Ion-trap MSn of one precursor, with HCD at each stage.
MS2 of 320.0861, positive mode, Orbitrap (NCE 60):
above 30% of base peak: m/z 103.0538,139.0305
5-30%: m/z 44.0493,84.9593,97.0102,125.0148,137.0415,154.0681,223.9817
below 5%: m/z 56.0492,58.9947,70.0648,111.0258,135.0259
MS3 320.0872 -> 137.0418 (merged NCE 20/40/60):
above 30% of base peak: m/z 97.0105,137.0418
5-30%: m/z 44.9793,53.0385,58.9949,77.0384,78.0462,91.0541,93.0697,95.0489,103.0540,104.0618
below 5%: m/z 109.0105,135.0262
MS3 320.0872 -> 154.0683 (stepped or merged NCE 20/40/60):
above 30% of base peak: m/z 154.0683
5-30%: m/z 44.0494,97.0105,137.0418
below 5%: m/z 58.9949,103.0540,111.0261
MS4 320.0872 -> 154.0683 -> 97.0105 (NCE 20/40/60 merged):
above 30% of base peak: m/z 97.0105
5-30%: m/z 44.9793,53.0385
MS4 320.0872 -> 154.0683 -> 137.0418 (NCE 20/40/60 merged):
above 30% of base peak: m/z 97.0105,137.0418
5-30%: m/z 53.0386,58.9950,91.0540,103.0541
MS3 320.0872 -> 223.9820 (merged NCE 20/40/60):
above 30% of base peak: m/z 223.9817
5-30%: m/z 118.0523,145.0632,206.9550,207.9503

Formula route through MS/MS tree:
C17H19ClNOS+ -(C9H10ClNO)-> C8H9S+
C17H19ClNOS+ -(C9H7ClO)-> C8H12NS+ -(C3H7N)-> C5H5S+
C17H19ClNOS+ -(C9H7ClO)-> C8H12NS+ -(H3N)-> C8H9S+
Which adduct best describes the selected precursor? [M+H]+. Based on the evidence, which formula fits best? C17H18ClNOS. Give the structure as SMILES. O=C(CCc1cccc(Cl)c1)N1CCC(c2ccsc2)C1.
